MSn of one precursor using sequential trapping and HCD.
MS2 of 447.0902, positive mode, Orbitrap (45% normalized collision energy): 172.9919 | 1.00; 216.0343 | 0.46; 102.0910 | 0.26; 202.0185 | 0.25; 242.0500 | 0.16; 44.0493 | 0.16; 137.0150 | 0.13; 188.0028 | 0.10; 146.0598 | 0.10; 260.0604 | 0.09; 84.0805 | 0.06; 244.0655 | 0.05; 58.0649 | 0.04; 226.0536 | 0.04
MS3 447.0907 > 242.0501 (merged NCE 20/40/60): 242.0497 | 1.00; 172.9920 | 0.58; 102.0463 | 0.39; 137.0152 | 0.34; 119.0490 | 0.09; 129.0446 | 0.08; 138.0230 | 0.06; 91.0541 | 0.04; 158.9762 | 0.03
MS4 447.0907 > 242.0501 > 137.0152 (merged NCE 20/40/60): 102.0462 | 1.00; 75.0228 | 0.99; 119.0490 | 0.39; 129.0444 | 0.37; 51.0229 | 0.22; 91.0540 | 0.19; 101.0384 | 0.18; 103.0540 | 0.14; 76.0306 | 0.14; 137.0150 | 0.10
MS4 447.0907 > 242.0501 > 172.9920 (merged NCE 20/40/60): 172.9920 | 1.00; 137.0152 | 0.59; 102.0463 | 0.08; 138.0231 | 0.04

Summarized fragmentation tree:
C19H25Cl2N2O4S+ -(C7H11NO4S)-> C12H14Cl2N+ -(C4H8ClN)-> C8H6Cl+
C19H25Cl2N2O4S+ -(C7H11NO4S)-> C12H14Cl2N+ -(C4H7N)-> C8H7Cl2+
- Which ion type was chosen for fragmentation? [M+H]+
- Identify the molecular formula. C19H24Cl2N2O4S
- Give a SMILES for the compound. CN(CCc1ccc(Cl)c(Cl)c1)CC(O)COc1ccc(NS(C)(=O)=O)cc1
